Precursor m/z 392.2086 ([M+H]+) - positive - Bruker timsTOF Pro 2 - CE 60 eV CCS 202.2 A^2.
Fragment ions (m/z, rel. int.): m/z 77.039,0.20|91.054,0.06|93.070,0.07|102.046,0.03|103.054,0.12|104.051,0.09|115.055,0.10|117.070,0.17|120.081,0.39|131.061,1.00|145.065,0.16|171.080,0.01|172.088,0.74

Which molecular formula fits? C22H25N5O2. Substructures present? amide; benzene ring. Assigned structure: CC(=O)NC(CC(=O)NC(c1ccccc1)c1n[nH]c(C)n1)c1ccc(C)cc1.
